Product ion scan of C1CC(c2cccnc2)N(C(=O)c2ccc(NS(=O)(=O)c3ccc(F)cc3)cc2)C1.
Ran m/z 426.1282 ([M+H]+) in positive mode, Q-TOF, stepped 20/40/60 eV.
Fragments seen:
m/z | 91.0420 | 92.0498 | 95.0295 | 119.0370 | 120.0447 | 147.0923 | 149.1079 | 158.9916 | 278.0291 | 426.1298
int | 3 | 5 | 4 | 12 | 46 | 31 | 9 | 3 | 41 | 100
